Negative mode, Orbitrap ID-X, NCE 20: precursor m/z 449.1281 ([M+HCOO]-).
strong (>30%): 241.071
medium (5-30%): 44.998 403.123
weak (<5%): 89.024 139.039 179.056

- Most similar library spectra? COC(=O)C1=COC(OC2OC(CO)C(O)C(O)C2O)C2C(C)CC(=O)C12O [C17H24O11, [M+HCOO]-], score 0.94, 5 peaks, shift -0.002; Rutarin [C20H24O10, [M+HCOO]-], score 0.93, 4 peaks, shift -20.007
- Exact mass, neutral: 404.1319
- Composition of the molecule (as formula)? C17H24O11
- Formula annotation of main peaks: 403.123 C17H23O11-; 241.071 C11H13O6-; 179.056 C6H11O6-; 139.039 C7H7O3-; 89.024 C3H5O3-; 44.998 CHO2-
- Losses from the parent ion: CH2O2 (formic acid from the adduct) to 403.123
- Predicted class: Prenol lipids / Terpene glycosides
- What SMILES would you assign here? COC(=O)C1=COC(OC2OC(CO)C(O)C(O)C2O)C2C(CO)=CC(O)C12
- Source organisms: Gardenia jasminoides, Mussaenda pubescens, Rothmannia macrophylla, Rothmannia globosa, among others
